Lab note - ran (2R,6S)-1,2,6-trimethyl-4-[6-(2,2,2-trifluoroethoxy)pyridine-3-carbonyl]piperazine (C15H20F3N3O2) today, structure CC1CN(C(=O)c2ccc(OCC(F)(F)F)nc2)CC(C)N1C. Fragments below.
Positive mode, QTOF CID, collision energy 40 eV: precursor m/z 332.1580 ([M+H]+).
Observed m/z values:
204.028 (100, C8H5F3NO2+), 275.101 (14, C12H14F3N2O2+), 176.032 (8, C7H5F3NO+), 301.117 (4, C14H16F3N2O2+), 93.022 (3)
